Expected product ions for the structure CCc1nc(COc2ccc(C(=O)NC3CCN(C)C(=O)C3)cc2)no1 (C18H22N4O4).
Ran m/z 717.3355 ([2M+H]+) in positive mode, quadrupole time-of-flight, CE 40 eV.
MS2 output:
'112.0766': 670 <C6H10NO+>
'231.0770': 1000 <C12H11N2O3+>
'248.1035': 126 <C12H14N3O3+>
Collision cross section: 259.8
